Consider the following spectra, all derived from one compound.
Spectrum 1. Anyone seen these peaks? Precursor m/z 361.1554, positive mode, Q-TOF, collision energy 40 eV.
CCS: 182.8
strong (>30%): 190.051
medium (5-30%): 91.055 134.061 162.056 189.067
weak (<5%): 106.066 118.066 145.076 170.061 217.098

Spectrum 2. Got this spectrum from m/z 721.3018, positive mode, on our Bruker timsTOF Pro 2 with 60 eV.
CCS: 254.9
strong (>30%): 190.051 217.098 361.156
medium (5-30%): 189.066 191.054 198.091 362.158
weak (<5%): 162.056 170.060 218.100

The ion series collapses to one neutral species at 360.1481 from 361.1554 as [M+H]+; 360.1473 from 721.3018 as [2M+H]+.
Formula	C22H20N2O3
Fragments	from the [2M+H]+ precursor, 361.156 C22H21N2O3+, 217.098 C12H13N2O2+, 198.091 C13H12NO+, 190.051 C10H8NO3+, 189.066 C10H9N2O2+
Name	N-ethyl-N-(naphthalen-1-yl)-3-(2-oxo-1,3-oxazolidin-3-yl)benzamide
Smiles	CCN(C(=O)c1cccc(N2CCOC2=O)c1)c1cccc2ccccc12
